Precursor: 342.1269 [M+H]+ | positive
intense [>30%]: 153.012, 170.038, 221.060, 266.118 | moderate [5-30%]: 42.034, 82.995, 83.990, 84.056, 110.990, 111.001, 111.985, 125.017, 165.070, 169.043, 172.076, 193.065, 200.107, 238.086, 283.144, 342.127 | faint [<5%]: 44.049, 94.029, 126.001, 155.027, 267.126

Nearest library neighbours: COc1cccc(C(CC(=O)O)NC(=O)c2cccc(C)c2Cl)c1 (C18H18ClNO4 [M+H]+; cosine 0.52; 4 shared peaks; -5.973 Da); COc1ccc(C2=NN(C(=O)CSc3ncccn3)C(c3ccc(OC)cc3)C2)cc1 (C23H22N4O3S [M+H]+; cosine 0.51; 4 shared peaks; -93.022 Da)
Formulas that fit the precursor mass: C18H19N3O2S (-0.5 ppm), C12H22Cl2FN5O (+3.2 ppm), C13H19F4N3OS (+3.3 ppm), C12H25Cl2N5S (-3.4 ppm); 32 CHNOPSFCl formulas within 5 ppm
From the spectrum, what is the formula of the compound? C18H19N3O2S
What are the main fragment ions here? 221.060 C15H9O2+; 170.038 C6H8N3OS+; 153.012 C6H5N2OS+
Canonical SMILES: CCOc1ccc2ccccc2c1C1NC(=S)NC(C)=C1C(N)=O
Which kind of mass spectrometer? Orbitrap ID-X, MSn scans merged into one pseudo-MS2
Collision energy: stepped or merged NCE 15/20/40/60
